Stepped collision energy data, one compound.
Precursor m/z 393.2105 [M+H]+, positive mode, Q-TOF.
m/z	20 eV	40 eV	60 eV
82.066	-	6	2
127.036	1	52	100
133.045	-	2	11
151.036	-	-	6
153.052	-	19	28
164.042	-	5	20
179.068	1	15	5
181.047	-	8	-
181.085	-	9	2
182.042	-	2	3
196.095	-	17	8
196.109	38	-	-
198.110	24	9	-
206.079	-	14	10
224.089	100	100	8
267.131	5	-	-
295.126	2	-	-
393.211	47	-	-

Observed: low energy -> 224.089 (C12H12F2NO+) base peak; high energy -> 127.036 (C7H5F2+) base peak.
Question: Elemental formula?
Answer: C20H26F2N4O2
Question: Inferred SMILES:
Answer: CC(C)(C)c1noc(C(C)NC(=O)N2CCCC(c3ccc(F)c(F)c3)C2)n1
